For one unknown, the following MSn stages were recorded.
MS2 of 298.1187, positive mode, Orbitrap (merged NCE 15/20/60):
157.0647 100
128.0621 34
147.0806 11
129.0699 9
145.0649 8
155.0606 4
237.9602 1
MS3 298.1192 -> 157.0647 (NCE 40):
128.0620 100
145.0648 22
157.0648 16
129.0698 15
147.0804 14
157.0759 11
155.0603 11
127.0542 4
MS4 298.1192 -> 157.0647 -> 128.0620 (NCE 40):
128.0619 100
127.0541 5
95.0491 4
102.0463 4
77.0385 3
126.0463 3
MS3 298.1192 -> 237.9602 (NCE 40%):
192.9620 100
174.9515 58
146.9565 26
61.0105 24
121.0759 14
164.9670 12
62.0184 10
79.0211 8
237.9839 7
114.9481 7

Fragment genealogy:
C16H16N3O3+ -(C5H7N3O2)-> C11H9O+ -(CHO)-> C10H8+
Q: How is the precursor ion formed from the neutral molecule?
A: [M+H]+
Q: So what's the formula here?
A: C16H15N3O3
Q: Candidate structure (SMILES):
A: COC(=O)c1[nH]ncc1NC(=O)c1ccc2c(c1)CCC=C2
